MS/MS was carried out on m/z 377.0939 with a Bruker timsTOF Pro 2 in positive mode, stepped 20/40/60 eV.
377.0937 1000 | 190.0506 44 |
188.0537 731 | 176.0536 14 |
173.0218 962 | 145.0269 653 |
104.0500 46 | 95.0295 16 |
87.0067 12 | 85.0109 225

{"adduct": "[M+H]+", "candidate_formulas": "C10H16ClF3N6O4 (-2.0 ppm), C19H15F3N2OS (+2.4 ppm), C15H15F3N2O6 (-4.2 ppm), C14H16N8OS2 (-5.9 ppm), C18H23ClF2S2 (-8.4 ppm); 162 CHNOPSFCl formulas within 10 ppm", "formula": "C19H15F3N2OS", "smiles": "O=C(NCCc1csc(-c2ccccc2)n1)c1ccccc1C(F)(F)F"}
